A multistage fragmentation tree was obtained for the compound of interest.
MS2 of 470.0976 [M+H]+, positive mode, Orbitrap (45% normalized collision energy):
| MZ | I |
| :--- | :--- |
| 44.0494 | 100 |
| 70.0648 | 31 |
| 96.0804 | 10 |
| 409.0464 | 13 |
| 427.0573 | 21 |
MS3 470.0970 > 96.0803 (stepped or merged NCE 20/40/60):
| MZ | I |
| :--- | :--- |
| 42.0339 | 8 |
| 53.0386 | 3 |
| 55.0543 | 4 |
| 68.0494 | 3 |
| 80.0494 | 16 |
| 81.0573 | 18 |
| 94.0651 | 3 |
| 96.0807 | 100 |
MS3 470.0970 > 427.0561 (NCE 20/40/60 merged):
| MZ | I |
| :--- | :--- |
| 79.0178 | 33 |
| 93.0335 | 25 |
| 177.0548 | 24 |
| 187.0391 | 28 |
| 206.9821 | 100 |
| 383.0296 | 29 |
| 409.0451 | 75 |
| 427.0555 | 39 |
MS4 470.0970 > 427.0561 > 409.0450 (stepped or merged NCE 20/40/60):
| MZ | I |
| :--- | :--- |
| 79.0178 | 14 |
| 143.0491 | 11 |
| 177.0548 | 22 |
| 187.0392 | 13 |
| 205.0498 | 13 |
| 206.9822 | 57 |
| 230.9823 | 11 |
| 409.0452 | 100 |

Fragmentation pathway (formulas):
C22H20ClF3NO5+ -(C16H10ClF3O5)-> C6H10N+
C22H20ClF3NO5+ -(C2H5N)-> C20H15ClF3O5+ -(H2O)-> C20H13ClF3O4+
Molecular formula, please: C22H19ClF3NO5
What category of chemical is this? Flavones
Any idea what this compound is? Voruciclib
Compound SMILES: CN1CCC(c2c(O)cc(O)c3c(=O)cc(-c4ccc(C(F)(F)F)cc4Cl)oc23)C1CO
